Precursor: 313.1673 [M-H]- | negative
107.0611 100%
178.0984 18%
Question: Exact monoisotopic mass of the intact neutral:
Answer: 314.1743
Question: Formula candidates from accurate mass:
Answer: C17H22N4O2 (+1.0 ppm), C10H22N10S (-1.2 ppm), C14H26ClF3N2 (+2.9 ppm); 14 CHNOPSFCl formulas within 5 ppm
Question: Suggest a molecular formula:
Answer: C17H22N4O2
Question: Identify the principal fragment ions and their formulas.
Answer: 178.0984 C9H12N3O-, 107.0611 C6H7N2-
Question: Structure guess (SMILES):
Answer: CCOc1ncccc1CNC(=O)C1CCc2nc(C)[nH]c2C1
Question: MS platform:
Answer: Orbitrap ID-X
Question: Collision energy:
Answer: NCE 60
